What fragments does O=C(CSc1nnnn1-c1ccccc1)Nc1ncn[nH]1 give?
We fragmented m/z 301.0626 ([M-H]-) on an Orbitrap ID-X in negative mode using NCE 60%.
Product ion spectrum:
| m/z | rel. int. |
|---|---|
| 41.0140 | 22 |
| 109.0149 | 195 |
| 117.0452 | 999 |
| 184.0620 | 119 |
